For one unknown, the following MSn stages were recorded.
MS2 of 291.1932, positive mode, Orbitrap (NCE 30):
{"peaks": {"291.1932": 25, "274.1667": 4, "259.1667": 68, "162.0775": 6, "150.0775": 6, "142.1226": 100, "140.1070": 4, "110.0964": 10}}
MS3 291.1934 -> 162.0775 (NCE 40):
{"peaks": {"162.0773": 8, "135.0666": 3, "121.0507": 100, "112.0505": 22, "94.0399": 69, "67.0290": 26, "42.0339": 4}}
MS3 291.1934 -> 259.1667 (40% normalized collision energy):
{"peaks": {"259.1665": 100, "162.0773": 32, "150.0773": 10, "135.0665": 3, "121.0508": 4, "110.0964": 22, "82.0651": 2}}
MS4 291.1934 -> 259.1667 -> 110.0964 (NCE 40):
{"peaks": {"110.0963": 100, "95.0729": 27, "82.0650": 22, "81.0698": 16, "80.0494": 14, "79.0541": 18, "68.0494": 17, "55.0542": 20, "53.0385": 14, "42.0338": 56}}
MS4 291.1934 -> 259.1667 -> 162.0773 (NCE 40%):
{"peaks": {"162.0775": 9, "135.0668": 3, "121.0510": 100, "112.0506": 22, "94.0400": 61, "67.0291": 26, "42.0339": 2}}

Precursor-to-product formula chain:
C14H23N6O+ -(C7H15NO)-> C7H8N5+
C14H23N6O+ -(CH4O)-> C13H19N6+ -(C6H7N5)-> C7H12N+
C14H23N6O+ -(CH4O)-> C13H19N6+ -(C6H11N)-> C7H8N5+
Q: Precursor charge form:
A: [M+H]+
Q: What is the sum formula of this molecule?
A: C14H22N6O
Q: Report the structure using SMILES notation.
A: COCC1(CNc2nccn3c(C)nnc23)CCNCC1
